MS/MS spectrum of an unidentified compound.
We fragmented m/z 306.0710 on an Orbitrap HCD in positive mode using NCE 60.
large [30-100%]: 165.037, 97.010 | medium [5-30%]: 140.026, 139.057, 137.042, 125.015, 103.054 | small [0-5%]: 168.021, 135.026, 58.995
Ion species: [M+H]+
Q: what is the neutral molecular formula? C16H16ClNOS
Best-matching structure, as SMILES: Cc1ccc(Cl)cc1NC(=O)c1csc2c1CCCC2
